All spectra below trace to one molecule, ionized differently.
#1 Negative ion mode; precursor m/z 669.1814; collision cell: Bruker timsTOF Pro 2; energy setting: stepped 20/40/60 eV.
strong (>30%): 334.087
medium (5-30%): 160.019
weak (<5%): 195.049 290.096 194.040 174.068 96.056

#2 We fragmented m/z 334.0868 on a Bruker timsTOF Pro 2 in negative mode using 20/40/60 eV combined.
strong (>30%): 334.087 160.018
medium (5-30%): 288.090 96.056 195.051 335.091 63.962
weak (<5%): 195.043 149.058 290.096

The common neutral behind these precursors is 335.0943 from 669.1814 as [2M-H]-; 335.0941 from 334.0868 as [M-H]-.
1. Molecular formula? C15H17N3O4S
2. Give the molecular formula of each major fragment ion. from the [2M-H]- precursor, 334.087 C15H16N3O4S-; 195.049 C10H11O2S-; 160.019 C4H6N3O2S-
3. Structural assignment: Cn1cc(NS(=O)(=O)c2cc(C(=O)O)cc3c2CCCC3)cn1
